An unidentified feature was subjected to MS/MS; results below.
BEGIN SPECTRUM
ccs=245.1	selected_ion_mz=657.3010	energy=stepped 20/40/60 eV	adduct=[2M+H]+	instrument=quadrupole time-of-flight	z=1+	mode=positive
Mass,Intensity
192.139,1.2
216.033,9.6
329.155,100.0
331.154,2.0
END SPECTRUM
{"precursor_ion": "C30H49N4O8S2+", "formula": "C15H24N2O4S", "rdbe": "5", "smiles": "c1(C)oc(S(=O)(=O)N(C)C)cc1C(=O)N1CCCC(CC)C1"}
